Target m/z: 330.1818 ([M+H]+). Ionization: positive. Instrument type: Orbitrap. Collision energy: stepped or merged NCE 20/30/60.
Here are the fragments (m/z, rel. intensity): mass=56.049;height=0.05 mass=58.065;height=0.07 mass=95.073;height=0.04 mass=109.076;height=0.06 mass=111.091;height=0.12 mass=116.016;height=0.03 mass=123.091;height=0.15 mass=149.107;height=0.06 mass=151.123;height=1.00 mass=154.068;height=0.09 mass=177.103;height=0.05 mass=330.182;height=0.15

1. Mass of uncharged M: 329.1739
2. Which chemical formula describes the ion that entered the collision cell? C18H24N3O3+
3. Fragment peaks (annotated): 151.123 C9H15N2+; 123.091 C7H11N2+; 111.091 C6H11N2+
4. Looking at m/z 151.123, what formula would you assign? C9H15N2+
5. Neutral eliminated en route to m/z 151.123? C9H9NO3
6. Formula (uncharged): C18H23N3O3
7. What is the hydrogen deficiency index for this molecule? 9
8. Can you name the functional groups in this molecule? carboxylic acid, amide, benzene ring, pyrazole
9. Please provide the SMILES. n1c(C)c(C(CC)NC(=O)Cc2cccc(C(=O)O)c2)c(C)n1C
